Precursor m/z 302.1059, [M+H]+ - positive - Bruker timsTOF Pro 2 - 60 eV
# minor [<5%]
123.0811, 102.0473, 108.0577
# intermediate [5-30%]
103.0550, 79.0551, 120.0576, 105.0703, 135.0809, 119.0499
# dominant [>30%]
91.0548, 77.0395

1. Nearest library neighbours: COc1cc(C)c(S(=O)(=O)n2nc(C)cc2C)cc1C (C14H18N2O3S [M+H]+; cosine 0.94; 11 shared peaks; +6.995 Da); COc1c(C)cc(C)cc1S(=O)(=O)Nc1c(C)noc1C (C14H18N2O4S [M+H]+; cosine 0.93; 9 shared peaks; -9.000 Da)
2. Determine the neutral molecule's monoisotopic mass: 301.0984
3. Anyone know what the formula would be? C13H19NO5S
4. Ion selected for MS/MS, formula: C13H20NO5S+
5. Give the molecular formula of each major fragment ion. 135.0809 C9H11O+; 120.0576 C8H8O+; 119.0499 C8H7O+; 105.0703 C8H9+; 103.0550 C8H7+; 91.0548 C7H7+; 77.0395 C6H5+
6. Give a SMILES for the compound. COc1cc(C)c(S(=O)(=O)N(C)C(C)C(=O)O)cc1C
